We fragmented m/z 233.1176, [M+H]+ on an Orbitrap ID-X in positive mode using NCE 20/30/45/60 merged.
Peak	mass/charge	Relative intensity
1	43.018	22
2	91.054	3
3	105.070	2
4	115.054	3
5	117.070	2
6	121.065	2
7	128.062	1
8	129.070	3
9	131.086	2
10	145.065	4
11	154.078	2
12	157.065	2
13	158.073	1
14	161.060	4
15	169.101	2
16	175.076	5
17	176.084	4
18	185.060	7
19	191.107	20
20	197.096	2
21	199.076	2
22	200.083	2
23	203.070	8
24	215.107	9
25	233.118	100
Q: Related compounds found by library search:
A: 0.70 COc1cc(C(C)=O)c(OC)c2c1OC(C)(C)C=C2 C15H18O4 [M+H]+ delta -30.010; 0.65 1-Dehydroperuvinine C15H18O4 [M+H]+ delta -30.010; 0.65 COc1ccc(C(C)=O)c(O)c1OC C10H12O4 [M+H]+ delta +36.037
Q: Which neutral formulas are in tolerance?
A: C7H16N6OS (-1.3 ppm), C14H16O3 (+1.6 ppm), C11H17FO4 (-3.3 ppm); 4 CHNOPSFCl formulas within 5 ppm
Q: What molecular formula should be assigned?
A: C14H16O3
Q: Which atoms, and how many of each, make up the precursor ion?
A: C14H17O3+
Q: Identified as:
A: Encecalin
Q: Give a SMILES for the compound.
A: COc1cc2c(cc1C(C)=O)C=CC(C)(C)O2
